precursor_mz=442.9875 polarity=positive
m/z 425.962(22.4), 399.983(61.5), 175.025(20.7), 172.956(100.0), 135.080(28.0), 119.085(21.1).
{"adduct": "[M+H]+", "candidate_formulas": "C17H12Cl2N2O6S (+2.1 ppm), C14H8F5N2O5PS (-2.1 ppm), C14H6ClF6N4O2P (-4.3 ppm); 174 CHNOPSFCl formulas within 5 ppm", "formula": "C17H12Cl2N2O6S", "fragments": "425.962 C17H10Cl2NO6S+, 399.983 C16H12Cl2NO5S+, 172.956 C7H3Cl2O+", "name": "Lirimilast", "smiles": "c1c(Cl)ccc(C(=O)c2oc3cc(OS(C)(=O)=O)ccc3c2NC(N)=O)c1Cl", "instrument": "Orbitrap ID-X", "collision_energy": "20% (normalized)"}
